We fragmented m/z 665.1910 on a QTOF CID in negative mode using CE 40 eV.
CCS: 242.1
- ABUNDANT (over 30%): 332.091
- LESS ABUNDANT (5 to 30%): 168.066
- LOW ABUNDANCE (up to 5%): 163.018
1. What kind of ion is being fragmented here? [2M-H]-
2. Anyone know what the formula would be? C15H15F4NO3
3. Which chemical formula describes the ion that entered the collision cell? C30H29F8N2O6-
4. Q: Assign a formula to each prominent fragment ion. 332.091 C15H14F4NO3-, 168.066 C8H10NO3-
5. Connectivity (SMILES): O=C(NC1CCC(C(=O)O)CC1)c1cccc(C(F)(F)F)c1F
